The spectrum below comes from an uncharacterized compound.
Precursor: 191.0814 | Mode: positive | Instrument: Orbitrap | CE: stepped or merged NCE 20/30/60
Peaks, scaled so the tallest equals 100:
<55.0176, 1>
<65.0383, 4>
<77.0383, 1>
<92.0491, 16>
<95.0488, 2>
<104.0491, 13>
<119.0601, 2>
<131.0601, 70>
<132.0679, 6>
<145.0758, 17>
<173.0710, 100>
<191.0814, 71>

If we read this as [M+H]+, the neutral should be 191.0814 - 1.0073 = 190.0741 Da.
Exam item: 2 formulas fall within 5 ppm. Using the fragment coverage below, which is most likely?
C10H10N2O2 -0.5 ppm, 100%
C5H11ClN6 +4.0 ppm, 2%
C5H11ClN6 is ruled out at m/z 173.0710, a fragment that C10H10N2O2 explains as C10H9N2O+.
Fragment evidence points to C10H10N2O2; deviation -0.5 ppm, 7 rings plus double bonds.
MS2 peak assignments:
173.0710 C10H9N2O+, loss of water (H2O)
145.0758 C9H9N2+, loss of formic acid (or H2O + CO) (CH2O2)
132.0679 C8H8N2+, loss of C2H3O2
131.0601 C8H7N2+, loss of acetic acid (C2H4O2)
Suggested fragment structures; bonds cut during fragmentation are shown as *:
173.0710 *C(=O)CCc1nc2ccccc2[nH]1
145.0758 *CCc1nc2ccccc2[nH]1
132.0679 *Cc1nc2ccccc2[nH]1
131.0601 *Cc1nc2ccccc2[nH]1
The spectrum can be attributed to Procodazole, C10H10N2O2, O=C(O)CCc1nc2ccccc2[nH]1.
